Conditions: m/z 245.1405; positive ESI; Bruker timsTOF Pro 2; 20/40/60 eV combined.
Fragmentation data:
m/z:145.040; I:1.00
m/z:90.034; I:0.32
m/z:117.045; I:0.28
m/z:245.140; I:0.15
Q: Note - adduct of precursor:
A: [M+H]+
Q: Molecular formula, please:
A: C13H16N4O
Q: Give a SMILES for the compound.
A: CC1CNCCN1C(=O)c1cccc2cn[nH]c12
